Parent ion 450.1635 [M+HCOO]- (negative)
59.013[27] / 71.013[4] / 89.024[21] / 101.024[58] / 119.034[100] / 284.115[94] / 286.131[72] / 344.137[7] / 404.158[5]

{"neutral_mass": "405.1648", "formula": "C18H23N5O6", "precursor_ion": "C19H24N5O8-", "fragments": "286.131 C14H16N5O2-; 284.115 C14H14N5O2-; 119.034 C4H7O4-; 101.024 C4H5O3-; 59.013 C2H3O2-", "class": "Organoheterocyclic compounds / Pteridines and derivatives", "smiles": "c1c(N(C)C)c(C)cc2nc3c(=O)[nH]c(=O)nc-3n(CC(O)C(O)C(O)CO)c12", "name": "Roseoflavin", "main_genus": "Streptomyces", "instrument": "Orbitrap ID-X", "collision_energy": "NCE 15%"}
